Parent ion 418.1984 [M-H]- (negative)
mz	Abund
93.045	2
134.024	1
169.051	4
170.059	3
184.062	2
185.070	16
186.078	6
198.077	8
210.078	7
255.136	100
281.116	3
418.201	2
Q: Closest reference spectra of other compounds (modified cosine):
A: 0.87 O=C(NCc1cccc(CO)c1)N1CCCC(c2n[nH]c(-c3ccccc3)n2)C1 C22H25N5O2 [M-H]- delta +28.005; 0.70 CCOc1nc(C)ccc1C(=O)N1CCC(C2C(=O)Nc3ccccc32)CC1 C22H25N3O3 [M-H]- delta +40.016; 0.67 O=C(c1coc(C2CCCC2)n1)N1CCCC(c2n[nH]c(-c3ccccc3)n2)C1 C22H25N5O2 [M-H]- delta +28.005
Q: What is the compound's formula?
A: C22H25N7O2
Q: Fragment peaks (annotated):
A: 255.136 C13H15N6-, 210.078 C11H8N5-, 198.077 C10H8N5-, 186.078 C9H8N5-, 185.070 C9H7N5-, 170.059 C9H6N4-, 169.051 C9H5N4-
Q: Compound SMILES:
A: CCOc1ccccc1NC(=O)N1CCN(c2ccc(Nc3cccnc3)nn2)CC1
Q: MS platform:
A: Orbitrap ID-X
Q: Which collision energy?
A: NCE 15/20/30/60 merged
